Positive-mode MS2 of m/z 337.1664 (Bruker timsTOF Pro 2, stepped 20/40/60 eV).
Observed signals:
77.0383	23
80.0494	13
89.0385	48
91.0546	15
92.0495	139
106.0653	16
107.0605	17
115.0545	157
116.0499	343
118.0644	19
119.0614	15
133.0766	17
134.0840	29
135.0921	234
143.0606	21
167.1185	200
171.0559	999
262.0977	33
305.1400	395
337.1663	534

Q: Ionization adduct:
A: [M+H]+
Q: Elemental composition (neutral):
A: C19H20N4O2
Q: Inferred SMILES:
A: COCCN(Cc1ccccn1)C(=O)c1cc(-c2ccccc2)[nH]n1
